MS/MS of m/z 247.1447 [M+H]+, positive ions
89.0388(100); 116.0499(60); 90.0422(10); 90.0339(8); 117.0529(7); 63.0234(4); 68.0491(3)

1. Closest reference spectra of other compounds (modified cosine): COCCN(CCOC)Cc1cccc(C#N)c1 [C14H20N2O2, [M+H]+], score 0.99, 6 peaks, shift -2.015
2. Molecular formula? C14H18N2O2
3. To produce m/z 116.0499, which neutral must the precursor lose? C6H13NO2
4. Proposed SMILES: C1(CO)CC(OC)CN1Cc1ccc(C#N)cc1
5. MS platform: Bruker timsTOF Pro 2
6. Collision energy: 60 eV
7. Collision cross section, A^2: 159.9
